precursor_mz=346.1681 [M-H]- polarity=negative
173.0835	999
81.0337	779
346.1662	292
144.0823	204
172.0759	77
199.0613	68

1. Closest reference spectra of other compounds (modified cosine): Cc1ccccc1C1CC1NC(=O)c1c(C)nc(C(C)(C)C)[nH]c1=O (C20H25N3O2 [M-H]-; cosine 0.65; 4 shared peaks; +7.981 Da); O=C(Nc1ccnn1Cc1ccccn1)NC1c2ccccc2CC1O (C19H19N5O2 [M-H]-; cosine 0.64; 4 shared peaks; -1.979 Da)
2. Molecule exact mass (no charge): 347.1746
3. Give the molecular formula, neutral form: C20H21N5O
4. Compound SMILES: C1CC1c1ccc(CNC(=O)Nc2cnn(Cc3ccccn3)c2)cc1
5. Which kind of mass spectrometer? Bruker timsTOF Pro 2
6. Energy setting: 20 eV
7. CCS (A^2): 200.7
